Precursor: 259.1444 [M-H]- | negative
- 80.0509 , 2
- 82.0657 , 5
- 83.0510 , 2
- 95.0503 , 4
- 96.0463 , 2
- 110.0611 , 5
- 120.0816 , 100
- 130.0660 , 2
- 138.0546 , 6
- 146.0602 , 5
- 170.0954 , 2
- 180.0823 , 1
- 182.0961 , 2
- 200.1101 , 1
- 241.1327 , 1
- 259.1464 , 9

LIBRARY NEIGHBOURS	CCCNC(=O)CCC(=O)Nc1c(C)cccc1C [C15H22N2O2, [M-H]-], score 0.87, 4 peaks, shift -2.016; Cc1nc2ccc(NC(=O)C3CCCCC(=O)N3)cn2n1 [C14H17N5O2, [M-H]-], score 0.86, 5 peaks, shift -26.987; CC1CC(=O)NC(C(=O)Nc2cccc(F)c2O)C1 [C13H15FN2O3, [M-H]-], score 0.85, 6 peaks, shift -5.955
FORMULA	C15H20N2O2
RDBE	7
SMILES	c1(NC(=O)C2CCCCC(=O)N2)ccc(C)cc1C
INSTRUMENT	Bruker timsTOF Pro 2
COLLISION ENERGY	40 eV
CCS	167.5
